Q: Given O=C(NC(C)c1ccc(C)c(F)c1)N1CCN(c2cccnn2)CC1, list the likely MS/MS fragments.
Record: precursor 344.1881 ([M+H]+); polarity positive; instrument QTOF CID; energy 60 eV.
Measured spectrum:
[122.0722, 100],
[115.0547, 73],
[137.0767, 35],
[148.0877, 33],
[117.0704, 32],
[91.0551, 28],
[96.0565, 19],
[135.0621, 11],
[109.0459, 11],
[120.0562, 8],
[95.0608, 8],
[81.0454, 6],
[165.1139, 6],
[108.0566, 4],
[105.0459, 3],
[163.0621, 3],
[133.0641, 3],
[121.0769, 2],
[191.0922, 2],
[165.0783, 2]
CCS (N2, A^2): 171.7
